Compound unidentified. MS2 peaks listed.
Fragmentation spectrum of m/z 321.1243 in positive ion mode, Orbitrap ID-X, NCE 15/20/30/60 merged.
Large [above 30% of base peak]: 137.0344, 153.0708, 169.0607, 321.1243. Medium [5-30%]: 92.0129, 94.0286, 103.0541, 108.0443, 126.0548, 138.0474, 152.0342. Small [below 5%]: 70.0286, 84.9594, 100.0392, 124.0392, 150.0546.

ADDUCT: [M+H]+
NEUTRAL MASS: 320.1172
PRECURSOR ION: C16H18FN2O4+
FRAGMENTS: 169.0607 C7H9N2O3+; 153.0708 C9H10FO+; 138.0474 C8H7FO+; 137.0344 C6H5N2O2+; 126.0548 C6H8NO2+; 108.0443 C6H6NO+; 103.0541 C8H7+; 94.0286 C5H4NO+
FORMULA: C16H17FN2O4
RDBE: 9
GROUPS: amide; methoxy; benzene ring; pyridine; aryl fluoride
SMILES: c1(OC)cc(=O)[nH]cc1C(=O)NC(C)c1ccc(OC)c(F)c1
